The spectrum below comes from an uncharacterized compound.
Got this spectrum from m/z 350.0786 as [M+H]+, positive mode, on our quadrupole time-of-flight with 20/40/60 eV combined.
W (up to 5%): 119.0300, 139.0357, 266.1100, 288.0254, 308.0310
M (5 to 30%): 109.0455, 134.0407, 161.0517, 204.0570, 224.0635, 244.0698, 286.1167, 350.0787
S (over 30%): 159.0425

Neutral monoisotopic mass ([M+H]+): 350.0786 - 1.0073 = 349.0713 Da
Candidates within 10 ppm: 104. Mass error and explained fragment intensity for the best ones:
C14H18F2NO3PS 0.0 ppm, 98%
C15H18ClF2NO2S -0.5 ppm, 98%
C13H14F3N3O3S +1.5 ppm, 100%
C17H17FNO2PS +3.3 ppm, 100%
Fragment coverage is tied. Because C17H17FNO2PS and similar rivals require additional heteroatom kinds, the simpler C13H14F3N3O3S is chosen (+1.5 ppm; RDBE 7).
Interpretation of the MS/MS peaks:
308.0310 C10H9F3N3O3S+, loss of propene (C3H6)
288.0254 C10H8F2N3O3S+, loss of C3H7F
159.0425 C8H6F3+, loss of C5H9N3O3S
Parts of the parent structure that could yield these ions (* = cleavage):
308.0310 *n1c(O)nnc1S(=O)(=O)Cc1ccccc1C(F)(F)F
159.0425 *Cc1ccccc1C(F)(F)F
The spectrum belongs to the C13H14F3N3O3S compound CCCn1c(O)nnc1S(=O)(=O)Cc1ccccc1C(F)(F)F.
